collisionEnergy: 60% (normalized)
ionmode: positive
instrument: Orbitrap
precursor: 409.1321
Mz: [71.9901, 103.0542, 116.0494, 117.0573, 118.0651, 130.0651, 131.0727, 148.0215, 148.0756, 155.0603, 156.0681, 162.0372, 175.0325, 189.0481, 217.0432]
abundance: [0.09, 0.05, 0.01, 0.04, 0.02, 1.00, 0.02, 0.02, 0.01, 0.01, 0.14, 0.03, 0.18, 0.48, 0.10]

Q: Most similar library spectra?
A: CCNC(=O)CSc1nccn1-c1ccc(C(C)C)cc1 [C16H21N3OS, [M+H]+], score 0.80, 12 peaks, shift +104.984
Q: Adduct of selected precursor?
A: [M+H]+
Q: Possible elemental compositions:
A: C18H24ClF3N2OS (-0.4 ppm), C15H27F3O5S2 (-0.9 ppm), C21H20N4O3S (-1.9 ppm), C10H25FN6O6S2 (-3.1 ppm), C15H24F4O6S (+4.5 ppm); 99 CHNOPSFCl formulas within 5 ppm
Q: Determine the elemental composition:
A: C21H20N4O3S
Q: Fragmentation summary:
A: 217.0432 C11H9N2OS+, 189.0481 C10H9N2S+, 175.0325 C9H7N2S+, 103.0542 C8H7+
Q: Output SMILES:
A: CCOc1ccc(-c2noc(CSc3nccn3-c3ccccc3)n2)cc1OC
